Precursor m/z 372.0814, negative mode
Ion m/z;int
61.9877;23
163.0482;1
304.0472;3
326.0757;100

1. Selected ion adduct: [M+HCOO]-
2. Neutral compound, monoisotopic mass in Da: 327.0831
3. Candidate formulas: C14H12F3N3O3 (+0.4 ppm), C7H18ClF3N5O2P (-2.1 ppm), C9H15F6N3OS (-2.5 ppm); 35 CHNOPSFCl formulas within 5 ppm
4. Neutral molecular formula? C14H12F3N3O3
5. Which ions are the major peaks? 326.0757 C14H11F3N3O3-
6. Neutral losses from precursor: CH2O2 (formic acid from the adduct) to 326.0757
7. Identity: N-(1,3-benzodioxol-5-yl)-2-[5-methyl-3-(trifluoromethyl)-1H-pyrazol-1-yl]acetamide
8. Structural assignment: C(F)(F)(F)c1cc(C)n(CC(=O)Nc2ccc3c(c2)OCO3)n1
9. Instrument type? Orbitrap ID-X
10. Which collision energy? NCE 20%
